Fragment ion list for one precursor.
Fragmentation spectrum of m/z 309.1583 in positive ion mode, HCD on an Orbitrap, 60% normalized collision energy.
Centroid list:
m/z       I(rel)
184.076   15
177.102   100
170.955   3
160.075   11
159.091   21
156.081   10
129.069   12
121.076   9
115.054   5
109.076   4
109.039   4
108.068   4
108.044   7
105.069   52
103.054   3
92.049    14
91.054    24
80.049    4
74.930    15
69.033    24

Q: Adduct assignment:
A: [M+H]+
Q: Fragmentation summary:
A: 184.076 C12H10NO+; 177.102 C10H13N2O+; 160.075 C10H10NO+; 159.091 C10H11N2+; 105.069 C8H9+; 92.049 C6H6N+; 91.054 C7H7+; 69.033 C4H5O+
Q: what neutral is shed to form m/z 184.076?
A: C7H11NO
Q: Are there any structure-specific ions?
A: 91.054 = benzyl/tropylium
Q: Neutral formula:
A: C19H20N2O2
Q: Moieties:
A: amide; lactam; benzene ring
Q: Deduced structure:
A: O=C(CCc1ccccc1)Nc1cccc(N2CCCC2=O)c1
